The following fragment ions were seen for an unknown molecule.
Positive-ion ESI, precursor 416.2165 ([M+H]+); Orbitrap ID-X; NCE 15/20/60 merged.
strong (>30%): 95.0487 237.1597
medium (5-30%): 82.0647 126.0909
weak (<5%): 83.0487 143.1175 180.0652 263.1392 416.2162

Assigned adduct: [M+H]+. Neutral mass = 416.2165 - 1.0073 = 415.2092 Da.
44 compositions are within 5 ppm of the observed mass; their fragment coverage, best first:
C15H26FN9O4 +0.1 ppm, 100%
C16H30N7O4P -1.1 ppm, 100%
C17H30ClN7O3 -1.5 ppm, 100%
C18H25N9O3 +2.9 ppm, 100%
C22H29N3O5 -3.6 ppm, 100%
Same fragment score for C22H29N3O5 and C18H25N9O3; reported formula C22H29N3O5 (error -3.6 ppm, RDBE 10).
Fragment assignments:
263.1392 C14H19N2O3+, loss of C8H11NO2
237.1597 C13H21N2O2+, loss of C9H9NO3
143.1175 C7H15N2O+, loss of C15H15NO4
126.0909 C7H12NO+, loss of C15H18N2O4
95.0487 C6H7O+, loss of C16H23N3O4
82.0647 C5H8N+, loss of C17H22N2O5
Verdict: COC(=O)c1c(C)[nH]c(C(=O)N2CCC(CC(=O)NCc3ccc(C)o3)CC2)c1C (formula C22H29N3O5).
